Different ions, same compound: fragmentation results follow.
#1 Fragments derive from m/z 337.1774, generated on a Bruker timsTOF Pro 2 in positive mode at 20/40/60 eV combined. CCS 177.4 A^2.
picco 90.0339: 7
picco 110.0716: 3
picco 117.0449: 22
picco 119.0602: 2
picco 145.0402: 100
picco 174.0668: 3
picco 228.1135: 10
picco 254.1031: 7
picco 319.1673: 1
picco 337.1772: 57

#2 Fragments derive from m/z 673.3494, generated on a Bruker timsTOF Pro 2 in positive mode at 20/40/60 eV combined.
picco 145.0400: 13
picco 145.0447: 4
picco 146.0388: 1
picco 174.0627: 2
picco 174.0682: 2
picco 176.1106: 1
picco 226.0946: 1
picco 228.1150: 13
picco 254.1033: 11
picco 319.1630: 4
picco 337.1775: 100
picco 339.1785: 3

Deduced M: 336.1701 from 337.1774 as [M+H]+; 336.1711 from 673.3494 as [2M+H]+.
Formula: C18H20N6O
Fragments: from the [2M+H]+ precursor, 337.1775 C18H21N6O+, 228.1150 C13H14N3O+, 145.0400 C8H5N2O+
Smiles: c1cc(C)nnc1NC1CCN(C(=O)c2cn3ccccc3n2)CC1
